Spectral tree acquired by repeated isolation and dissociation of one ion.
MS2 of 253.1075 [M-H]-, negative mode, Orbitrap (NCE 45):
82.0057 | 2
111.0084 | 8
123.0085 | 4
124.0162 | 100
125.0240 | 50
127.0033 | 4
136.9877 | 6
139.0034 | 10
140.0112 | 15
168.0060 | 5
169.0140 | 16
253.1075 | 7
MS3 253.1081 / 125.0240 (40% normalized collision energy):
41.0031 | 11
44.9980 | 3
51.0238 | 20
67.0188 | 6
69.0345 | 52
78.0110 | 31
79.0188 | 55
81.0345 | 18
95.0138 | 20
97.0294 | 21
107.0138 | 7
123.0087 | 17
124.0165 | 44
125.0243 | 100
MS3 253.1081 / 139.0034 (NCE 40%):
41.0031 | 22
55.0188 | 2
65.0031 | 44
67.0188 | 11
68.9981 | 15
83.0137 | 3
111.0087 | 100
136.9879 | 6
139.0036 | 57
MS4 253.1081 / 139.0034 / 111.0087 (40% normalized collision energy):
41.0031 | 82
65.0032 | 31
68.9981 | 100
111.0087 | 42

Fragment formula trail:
C13H17O5-, minus C7H12O2 gives C6H5O3-
C13H17O5-, minus C7H14O gives C6H3O4-, minus CO gives C5H3O3-
Top-ranked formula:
C13H18O5
Structure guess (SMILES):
CCCCCCOC(=O)c1cc(O)c(O)c(O)c1
Give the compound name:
Hexyl gallate
